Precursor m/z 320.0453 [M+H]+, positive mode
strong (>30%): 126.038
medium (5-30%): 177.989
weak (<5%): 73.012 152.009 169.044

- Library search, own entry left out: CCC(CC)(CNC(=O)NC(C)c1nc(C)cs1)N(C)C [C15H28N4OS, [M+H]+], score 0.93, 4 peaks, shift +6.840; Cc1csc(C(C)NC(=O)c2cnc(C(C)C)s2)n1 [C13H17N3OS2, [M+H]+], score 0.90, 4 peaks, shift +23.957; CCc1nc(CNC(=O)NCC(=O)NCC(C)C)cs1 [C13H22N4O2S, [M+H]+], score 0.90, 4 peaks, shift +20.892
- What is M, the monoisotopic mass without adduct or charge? 319.0373
- Candidate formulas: C12H7ClFN7O (-1.4 ppm), C10H11F2N5OS2 (+2.2 ppm), C14H11Cl2N5 (-3.5 ppm), C13H10FN5S2 (+5.8 ppm), C12H6FN5O5 (+8.5 ppm); 76 CHNOPSFCl formulas within 10 ppm
- Elemental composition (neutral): C10H11F2N5OS2
- Precursor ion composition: C10H12F2N5OS2+
- Functional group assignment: urea; thiazole
- What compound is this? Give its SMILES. Cc1csc(C(C)NC(=O)Nc2nnc(C(F)F)s2)n1
- Instrument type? Bruker timsTOF Pro 2
- Collision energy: 40 eV
- CCS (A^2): 167.1
